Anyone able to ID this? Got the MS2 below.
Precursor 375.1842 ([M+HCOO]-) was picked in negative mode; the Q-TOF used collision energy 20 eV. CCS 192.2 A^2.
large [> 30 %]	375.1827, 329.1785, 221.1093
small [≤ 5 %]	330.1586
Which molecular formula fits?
C18H23FN4O
Assigned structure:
N(CC1(c2ccc(F)cc2)CCC1)C(=O)NCCc1ccnn1C
